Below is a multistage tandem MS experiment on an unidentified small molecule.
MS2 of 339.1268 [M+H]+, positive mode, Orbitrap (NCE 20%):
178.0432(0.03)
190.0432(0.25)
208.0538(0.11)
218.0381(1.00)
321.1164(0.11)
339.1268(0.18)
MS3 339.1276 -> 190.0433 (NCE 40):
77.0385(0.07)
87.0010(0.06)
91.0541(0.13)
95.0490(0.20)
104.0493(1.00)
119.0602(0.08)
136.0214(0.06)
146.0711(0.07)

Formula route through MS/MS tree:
C18H19N4OS+ -(C9H11NO)-> C9H8N3S+
Determine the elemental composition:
C18H18N4OS
Top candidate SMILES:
c1(SCC(=O)Nc2ccc(C)cc2C)ncn(-c2ccccc2)n1
